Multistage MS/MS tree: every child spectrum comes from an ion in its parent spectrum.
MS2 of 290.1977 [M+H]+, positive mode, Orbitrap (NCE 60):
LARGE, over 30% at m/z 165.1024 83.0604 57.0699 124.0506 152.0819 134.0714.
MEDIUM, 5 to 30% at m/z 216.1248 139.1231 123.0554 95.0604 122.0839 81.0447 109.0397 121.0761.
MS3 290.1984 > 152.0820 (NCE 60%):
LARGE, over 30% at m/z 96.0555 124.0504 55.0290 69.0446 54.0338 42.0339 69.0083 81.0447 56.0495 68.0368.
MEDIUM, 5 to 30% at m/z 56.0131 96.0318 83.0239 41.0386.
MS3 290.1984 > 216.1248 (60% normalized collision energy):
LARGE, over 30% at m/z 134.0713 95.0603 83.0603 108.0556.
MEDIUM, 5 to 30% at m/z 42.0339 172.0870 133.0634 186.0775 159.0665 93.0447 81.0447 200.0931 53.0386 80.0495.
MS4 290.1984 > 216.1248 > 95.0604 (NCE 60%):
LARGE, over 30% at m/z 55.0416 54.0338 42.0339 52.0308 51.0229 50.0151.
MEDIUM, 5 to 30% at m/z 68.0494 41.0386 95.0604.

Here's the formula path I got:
C15H24N5O+ -(C8H14N2)-> C7H10N3O+
C15H24N5O+ -(C4H10O)-> C11H14N5+ -(C6H7N3)-> C5H7N2+
formula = C15H23N5O
smiles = CCc1[nH]nc(NC(=O)c2cc(C(C)(C)C)nn2C)c1C
